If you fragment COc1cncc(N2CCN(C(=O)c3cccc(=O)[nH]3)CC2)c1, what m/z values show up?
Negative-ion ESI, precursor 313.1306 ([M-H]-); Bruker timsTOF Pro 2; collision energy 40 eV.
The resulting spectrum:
**big peaks (>30%)** 94.031 [C5H4NO-]
**mid-size peaks (5-30%)** 163.051 [C8H7N2O2-] 159.057 [C9H7N2O-] 108.033 [C5H4N2O-] 158.049 [C9H6N2O-] 171.056 [C10H7N2O-]
**small peaks (<5%)** 123.056 [C6H7N2O-] 148.027 [C7H4N2O2-] 186.043 [C10H6N2O2-] 162.043 [C8H6N2O2-] 149.071 [C8H9N2O-] 185.035 [C10H5N2O2-]
CCS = 173.2
